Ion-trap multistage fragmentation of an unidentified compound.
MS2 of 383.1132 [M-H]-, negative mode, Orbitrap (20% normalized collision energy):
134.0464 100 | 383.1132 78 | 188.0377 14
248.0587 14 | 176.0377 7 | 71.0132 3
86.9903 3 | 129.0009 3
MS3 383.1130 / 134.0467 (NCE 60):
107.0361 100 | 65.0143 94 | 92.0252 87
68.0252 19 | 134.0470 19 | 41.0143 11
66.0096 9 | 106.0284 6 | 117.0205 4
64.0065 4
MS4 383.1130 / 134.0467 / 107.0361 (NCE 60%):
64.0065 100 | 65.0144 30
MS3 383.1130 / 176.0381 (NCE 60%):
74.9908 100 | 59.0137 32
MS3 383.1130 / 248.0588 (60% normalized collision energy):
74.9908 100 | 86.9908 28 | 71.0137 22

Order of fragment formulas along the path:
C14H19N6O5S-, minus C9H15NO5S gives C5H4N5-, minus CHN gives C4H3N4-
C14H19N6O5S-, minus C8H9N5O2 gives C6H10NO3S-
1. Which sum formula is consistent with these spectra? C14H20N6O5S
2. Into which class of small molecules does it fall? 5-deoxyribonucleosides / 5-deoxy-5-thionucleosides
3. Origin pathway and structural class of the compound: Carbohydrates > Nucleosides
4. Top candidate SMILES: Nc1ncnc2c1ncn2C1OC(CSCCC(N)C(=O)O)C(O)C1O
5. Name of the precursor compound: S-adenosylhomocysteine
6. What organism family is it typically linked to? Hominidae
